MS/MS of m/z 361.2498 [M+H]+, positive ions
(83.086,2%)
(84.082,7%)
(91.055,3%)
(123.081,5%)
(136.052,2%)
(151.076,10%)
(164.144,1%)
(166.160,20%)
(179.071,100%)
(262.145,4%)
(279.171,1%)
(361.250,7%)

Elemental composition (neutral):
C21H32N2O3
Give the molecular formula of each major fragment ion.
179.071 C10H11O3+, 166.160 C11H20N+, 151.076 C9H11O2+, 123.081 C8H11O+, 84.082 C5H10N+
Output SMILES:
COc1cc(C(=O)NC2CCN(C3CCCCC3)CC2)cc(OC)c1C
Which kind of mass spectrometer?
Bruker timsTOF Pro 2
Which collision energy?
40 eV
Collision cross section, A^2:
196.8
